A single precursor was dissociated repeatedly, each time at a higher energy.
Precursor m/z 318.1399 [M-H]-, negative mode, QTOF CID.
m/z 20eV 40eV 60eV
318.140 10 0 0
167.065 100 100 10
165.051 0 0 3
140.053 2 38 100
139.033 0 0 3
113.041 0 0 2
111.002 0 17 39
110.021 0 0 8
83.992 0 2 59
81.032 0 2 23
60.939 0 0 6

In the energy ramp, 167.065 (C8H11N2S-) starts as the base peak and 140.053 (C7H10NS-) ends as it.
formula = C15H21N5OS
smiles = CC(C)n1ccc(NC(=O)Nc2nc3c(s2)CCC3(C)C)n1
